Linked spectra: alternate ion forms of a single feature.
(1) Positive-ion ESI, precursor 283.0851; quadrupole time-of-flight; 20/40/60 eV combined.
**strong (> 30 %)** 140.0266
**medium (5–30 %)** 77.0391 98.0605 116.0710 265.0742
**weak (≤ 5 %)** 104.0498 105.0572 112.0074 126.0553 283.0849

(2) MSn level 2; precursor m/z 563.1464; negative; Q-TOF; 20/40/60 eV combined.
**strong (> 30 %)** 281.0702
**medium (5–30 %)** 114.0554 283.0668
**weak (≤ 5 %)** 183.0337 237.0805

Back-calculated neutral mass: 282.0778 from 283.0851 as [M+H]+, 282.0768 from 563.1464 as [2M-H]-.
Formula: C13H15ClN2O3
Fragments: from the [2M-H]- precursor, 281.0702 C13H14ClN2O3-; 114.0554 C5H8NO2-
Smiles: O=C(CNc1ccccc1Cl)NC1CC(C(=O)O)C1
